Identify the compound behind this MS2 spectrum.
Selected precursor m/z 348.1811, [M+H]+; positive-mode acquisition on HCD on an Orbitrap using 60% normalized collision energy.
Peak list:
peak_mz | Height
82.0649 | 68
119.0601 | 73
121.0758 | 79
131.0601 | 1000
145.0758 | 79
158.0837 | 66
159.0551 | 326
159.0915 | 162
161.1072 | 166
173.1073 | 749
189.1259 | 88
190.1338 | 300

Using [M+H]+, the arithmetic 348.1811 - 1.0073 gives 347.1738 Da for M.
A 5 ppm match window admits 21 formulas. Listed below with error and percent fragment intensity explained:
C15H21F4N5 +1.5 ppm, 90%
C20H21N5O -2.3 ppm, 100%
C12H23ClFN9 -3.1 ppm, 37%
Fragment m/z 159.0551 (C9H7N2O+) is derivable from C20H21N5O only; C15H21F4N5 lacks the atoms for it.
Fragment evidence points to C20H21N5O; deviation -2.3 ppm, 13 rings plus double bonds.
Subformula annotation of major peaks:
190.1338 C11H16N3+, loss of C9H6N2O
189.1259 C11H15N3+, loss of C9H7N2O
173.1073 C11H13N2+, loss of C9H9N3O
161.1072 C10H13N2+, loss of C10H9N3O
159.0915 C10H11N2+, loss of C10H11N3O
159.0551 C9H7N2O+, loss of C11H15N3
131.0601 C8H7N2+, loss of C12H15N3O
Structural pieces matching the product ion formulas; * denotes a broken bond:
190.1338 *N1Cc2ncccc2N2CCCC2C1
189.1259 *N1Cc2ncccc2N2CCCC2C1
173.1073 *Cc1ncccc1N1CCCC1C*
159.0551 *C(=O)Cc1[nH]nc2ccccc12
What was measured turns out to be O=C(Cc1[nH]nc2ccccc12)N1Cc2ncccc2N2CCCC2C1, i.e. C20H21N5O.
